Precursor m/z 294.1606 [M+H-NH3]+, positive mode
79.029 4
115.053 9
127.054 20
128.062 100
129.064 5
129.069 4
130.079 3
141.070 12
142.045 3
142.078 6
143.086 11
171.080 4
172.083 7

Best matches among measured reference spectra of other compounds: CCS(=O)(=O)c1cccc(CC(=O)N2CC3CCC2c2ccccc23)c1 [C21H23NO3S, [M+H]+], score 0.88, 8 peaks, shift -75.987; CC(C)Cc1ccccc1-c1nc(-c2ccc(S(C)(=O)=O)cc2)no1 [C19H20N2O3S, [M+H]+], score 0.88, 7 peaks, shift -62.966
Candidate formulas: C18H22N4O (+1.6 ppm), C8H23FN10S (-4.2 ppm), C15H26N4OS (-9.2 ppm), C11H27N4O4P (+9.3 ppm); 23 CHNOPSFCl formulas within 10 ppm
From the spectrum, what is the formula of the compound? C18H22N4O
Annotate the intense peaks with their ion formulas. 171.080 C12H11O+; 143.086 C11H11+; 142.078 C11H10+; 141.070 C11H9+; 130.079 C10H10+; 128.062 C10H8+; 127.054 C10H7+; 115.053 C9H7+
SMILES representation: NCC1CCCc2ccc(C(=O)NCc3cc(N)ccn3)cc21
Which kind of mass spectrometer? Bruker timsTOF Pro 2
Energy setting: 60 eV
Collision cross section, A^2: 178.6
